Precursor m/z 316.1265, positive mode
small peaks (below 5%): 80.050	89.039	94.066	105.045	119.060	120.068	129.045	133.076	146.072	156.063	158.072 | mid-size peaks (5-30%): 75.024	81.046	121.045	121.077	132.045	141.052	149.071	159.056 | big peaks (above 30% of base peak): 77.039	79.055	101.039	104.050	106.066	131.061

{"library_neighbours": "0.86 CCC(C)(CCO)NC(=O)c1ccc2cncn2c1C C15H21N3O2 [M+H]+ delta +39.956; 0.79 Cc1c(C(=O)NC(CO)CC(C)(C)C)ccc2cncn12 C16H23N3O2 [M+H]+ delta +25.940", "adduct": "[M+H]+", "neutral_mass": "315.1183", "candidate_formulas": "C17H15F2N3O (+2.9 ppm), C9H14FN9O3 (-3.6 ppm), C9H19F2N5O3S (+4.9 ppm); 42 CHNOPSFCl formulas within 10 ppm", "formula": "C17H15F2N3O", "precursor_ion": "C17H16F2N3O+", "fragments": "159.056 C9H7N2O+, 141.052 C8H7F2+, 121.045 C8H6F+, 101.039 C8H5+", "groups": "amide, benzene ring, pyridine, imidazole, aryl fluoride", "smiles": "Cc1c(C(=O)NC(C)c2ccc(F)cc2F)ccc2cncn12", "instrument": "Bruker timsTOF Pro 2", "collision_energy": "60 eV"}
